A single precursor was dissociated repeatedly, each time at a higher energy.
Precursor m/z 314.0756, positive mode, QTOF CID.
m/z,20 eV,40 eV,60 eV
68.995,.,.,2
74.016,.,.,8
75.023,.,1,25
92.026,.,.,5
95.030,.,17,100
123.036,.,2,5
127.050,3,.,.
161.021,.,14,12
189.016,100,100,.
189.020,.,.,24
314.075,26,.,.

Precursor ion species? [M+H]+
Assign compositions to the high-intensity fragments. 189.016 C8H4F3O2+; 161.021 C7H4F3O+; 75.023 C6H3+
Chemical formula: C13H10F3N3O3
Structure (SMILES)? Cc1cc(NC(=O)c2ccc(OC(F)(F)F)cc2)nc(=O)[nH]1
